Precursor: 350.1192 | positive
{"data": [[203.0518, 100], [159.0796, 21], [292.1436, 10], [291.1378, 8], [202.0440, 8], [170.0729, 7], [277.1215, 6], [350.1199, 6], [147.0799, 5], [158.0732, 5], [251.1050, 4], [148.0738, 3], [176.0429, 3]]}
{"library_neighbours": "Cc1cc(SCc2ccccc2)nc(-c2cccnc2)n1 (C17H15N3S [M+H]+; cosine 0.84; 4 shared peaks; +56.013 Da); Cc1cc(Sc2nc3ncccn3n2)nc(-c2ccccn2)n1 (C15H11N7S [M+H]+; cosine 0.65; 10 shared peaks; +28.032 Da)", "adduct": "[M+H]+", "candidate_formulas": "C17H15N7S (+2.7 ppm), C24H15NO2 (+4.7 ppm), C13H27Cl2FNO2P (-6.1 ppm), C11H26Cl2N3O3P (+8.7 ppm), C11H20N5O6P (-9.2 ppm); 85 CHNOPSFCl formulas within 10 ppm", "formula": "C17H15N7S", "fragments": "203.0518 C10H9N3S+; 202.0440 C10H8N3S+; 170.0729 C10H8N3+", "groups": "pyridine, pyrimidine", "smiles": "Cc1cc(C)n2nc(Sc3cc(C)nc(-c4cccnc4)n3)nc2n1", "instrument": "Bruker timsTOF Pro 2", "collision_energy": "40 eV", "ccs": "186.6"}
